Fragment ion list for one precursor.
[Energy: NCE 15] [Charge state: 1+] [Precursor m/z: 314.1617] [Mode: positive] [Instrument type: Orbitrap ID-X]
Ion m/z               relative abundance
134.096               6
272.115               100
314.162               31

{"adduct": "[M+H]+", "precursor_ion": "C16H20N5O2+", "fragments": "272.115 C13H14N5O2+; 134.096 C9H12N+", "formula": "C16H19N5O2", "rdbe": "10", "groups": "imide, urea, benzene ring", "smiles": "CC(C)n1ncnc1N1C(=O)CN(CCc2ccccc2)C1=O"}
